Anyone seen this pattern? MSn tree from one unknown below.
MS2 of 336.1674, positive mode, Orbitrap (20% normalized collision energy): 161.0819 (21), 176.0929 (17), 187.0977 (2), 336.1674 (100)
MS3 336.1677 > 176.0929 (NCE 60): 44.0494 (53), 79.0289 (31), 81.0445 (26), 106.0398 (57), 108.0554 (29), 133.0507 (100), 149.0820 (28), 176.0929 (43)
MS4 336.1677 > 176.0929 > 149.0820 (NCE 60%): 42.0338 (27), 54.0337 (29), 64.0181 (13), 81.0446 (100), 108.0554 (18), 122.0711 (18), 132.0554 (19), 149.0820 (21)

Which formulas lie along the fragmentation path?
C16H18N9+ -(C8H8N4)-> C8H10N5+ -(CHN)-> C7H9N4+
{"adduct": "[M+H]+", "formula": "C16H17N9", "smiles": "c1(N2CCN(c3ncnc4c3ncn4C)CC2)ccn2nccc2n1", "name": "9-methyl-6-(4-{pyrazolo[1,5-a]pyrimidin-5-yl}piperazin-1-yl)-9H-purine"}
